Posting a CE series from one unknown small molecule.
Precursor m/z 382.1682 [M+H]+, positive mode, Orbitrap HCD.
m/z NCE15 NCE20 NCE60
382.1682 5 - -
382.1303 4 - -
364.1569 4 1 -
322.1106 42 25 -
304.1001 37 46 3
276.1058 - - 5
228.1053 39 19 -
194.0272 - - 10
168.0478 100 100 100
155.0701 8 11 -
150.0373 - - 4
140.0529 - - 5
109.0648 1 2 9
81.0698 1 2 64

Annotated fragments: 322.1106 C16H20NO4S+; 304.1001 C16H18NO3S+; 228.1053 C11H18NO2S+; 168.0478 C8H10NOS+; 155.0701 C8H11O3+; 81.0698 C6H9+. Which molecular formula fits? C19H27NO5S. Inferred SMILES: CCc1c(C)sc(NC(=O)C2CCCCC2C(=O)O)c1C(=O)OC(C)C.
